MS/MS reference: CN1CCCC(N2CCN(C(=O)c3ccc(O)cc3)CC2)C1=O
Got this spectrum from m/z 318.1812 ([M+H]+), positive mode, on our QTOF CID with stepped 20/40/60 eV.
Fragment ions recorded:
strong (>30%): 84.081 121.029 198.161 318.182
medium (5-30%): 93.034 139.123
CCS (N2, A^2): 180.1
